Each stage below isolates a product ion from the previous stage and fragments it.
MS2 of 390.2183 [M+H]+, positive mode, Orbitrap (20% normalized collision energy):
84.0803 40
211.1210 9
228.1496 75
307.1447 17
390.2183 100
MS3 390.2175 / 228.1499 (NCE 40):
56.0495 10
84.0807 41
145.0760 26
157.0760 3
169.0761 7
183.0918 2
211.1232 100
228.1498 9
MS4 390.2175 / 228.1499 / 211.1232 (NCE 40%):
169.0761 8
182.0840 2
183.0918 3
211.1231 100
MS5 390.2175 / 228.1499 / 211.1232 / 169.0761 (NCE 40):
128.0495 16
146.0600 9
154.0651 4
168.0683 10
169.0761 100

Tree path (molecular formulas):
C24H28N3O2+, minus C10H10O2 gives C14H18N3+, minus H3N gives C14H15N2+, minus C3H6 gives C11H9N2+
FORMULA	C24H27N3O2
SMILES	COc1ccc(CCC(=O)N(c2nccc3ccccc23)C2CCCNC2)cc1
NAME	R-IMPP
